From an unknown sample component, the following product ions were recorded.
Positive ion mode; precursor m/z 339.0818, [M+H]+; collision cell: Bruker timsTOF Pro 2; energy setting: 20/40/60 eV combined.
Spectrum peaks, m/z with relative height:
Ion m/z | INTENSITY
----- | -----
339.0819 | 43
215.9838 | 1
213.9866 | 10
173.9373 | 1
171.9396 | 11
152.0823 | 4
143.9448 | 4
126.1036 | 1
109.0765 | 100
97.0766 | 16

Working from [M+H]+: M = 339.0818 - 1.0073 = 338.0745 Da.
Elemental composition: C14H19BrN4O, +0.9 ppm, RDBE 7.
Interpreting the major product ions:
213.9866 C8H9BrNO+, loss of C6H11N3
171.9396 C5H3BrNO+, loss of C9H17N3
152.0823 C7H10N3O+, loss of C7H10BrN
109.0765 C6H9N2+, loss of C8H11BrN2O
97.0766 C5H9N2+, loss of C9H11BrN2O
Cleaved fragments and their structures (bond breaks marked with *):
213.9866 *C(=O)c1cc(Br)cn1C(C)C
171.9396 *C(=O)c1cc(Br)cn1*
152.0823 *C(=O)NCc1cnn(C)c1C
109.0765 *Cc1cnn(C)c1C
Taken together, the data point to Cc1c(CNC(=O)c2cc(Br)cn2C(C)C)cnn1C (C14H19BrN4O).
